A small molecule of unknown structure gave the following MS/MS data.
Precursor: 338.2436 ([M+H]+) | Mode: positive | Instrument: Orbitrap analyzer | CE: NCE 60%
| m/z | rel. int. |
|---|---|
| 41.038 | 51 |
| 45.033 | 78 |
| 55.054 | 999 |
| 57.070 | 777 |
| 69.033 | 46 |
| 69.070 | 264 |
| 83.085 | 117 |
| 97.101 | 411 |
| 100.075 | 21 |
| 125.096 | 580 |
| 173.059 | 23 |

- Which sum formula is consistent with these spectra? C18H31N3O3
- In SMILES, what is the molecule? CC(C)COC(C)c1noc(CN(C)C(=O)C2C(C)(C)C2(C)C)n1
